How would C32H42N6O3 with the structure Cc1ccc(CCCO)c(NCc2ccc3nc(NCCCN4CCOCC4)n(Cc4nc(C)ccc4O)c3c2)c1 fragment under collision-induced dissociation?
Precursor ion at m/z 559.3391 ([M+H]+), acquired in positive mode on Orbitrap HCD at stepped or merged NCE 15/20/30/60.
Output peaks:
MINOR (below 5%): 126.0912 [C7H12NO+] 131.0603 158.0712 559.3397 [C32H43N6O3+]
MODERATE (5-30%): 100.0756 [C5H10NO+] 122.0599 [C7H8NO+] 187.1105 273.1715 [C15H21N4O+]
MAJOR (above 30% of base peak): 128.1068 [C7H14NO+] 186.1026 250.0975 [C15H12N3O+] 394.2239 [C22H28N5O2+]
